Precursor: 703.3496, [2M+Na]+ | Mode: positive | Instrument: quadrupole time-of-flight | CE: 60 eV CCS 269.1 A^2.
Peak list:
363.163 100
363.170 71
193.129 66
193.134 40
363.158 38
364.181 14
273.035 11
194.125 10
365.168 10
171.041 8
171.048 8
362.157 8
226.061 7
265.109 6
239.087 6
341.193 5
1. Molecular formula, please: C20H24N2O3
2. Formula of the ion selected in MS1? C40H48N4NaO6+
3. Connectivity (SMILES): CC(C)NC(=O)C1CCN(C(=O)c2cc3ccccc3cc2O)CC1
4. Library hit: 1-(3-hydroxynaphthalene-2-carbonyl)-N-(propan-2-yl)piperidine-4-carboxamide
